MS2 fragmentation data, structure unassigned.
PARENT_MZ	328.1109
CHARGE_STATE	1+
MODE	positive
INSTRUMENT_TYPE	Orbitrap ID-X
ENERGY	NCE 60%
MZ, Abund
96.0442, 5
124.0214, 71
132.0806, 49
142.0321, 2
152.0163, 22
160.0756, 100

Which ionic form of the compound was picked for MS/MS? [M+H]+
Neutral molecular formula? C17H17N3O2S
Structural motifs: amide, lactam, thioether, benzene ring, pyridine
Top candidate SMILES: O=C(CSc1ccccn1)NCc1ccc2c(c1)CCC(=O)N2
